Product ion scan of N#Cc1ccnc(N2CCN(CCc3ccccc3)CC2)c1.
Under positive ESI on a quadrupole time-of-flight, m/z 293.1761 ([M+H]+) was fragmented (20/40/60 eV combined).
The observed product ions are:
146.0718 (100%) C8H8N3+
293.1763 (74%) C18H21N4+
105.0702 (72%) C8H9+
103.0294 (19%) C6H3N2+
172.0875 (17%) C10H10N3+
77.0387 (17%) C6H5+
79.0543 (14%) C6H7+
103.0546 (11%) C8H7+
148.1126 (9%) C10H14N+
119.0606 (7%) C7H7N2+
174.1027 (5%) C10H12N3+
120.0568 (4%) C6H6N3+
144.0562 (4%) C8H6N3+
157.0636 (2%) C9H7N3+
76.0183 (2%) C5H2N+
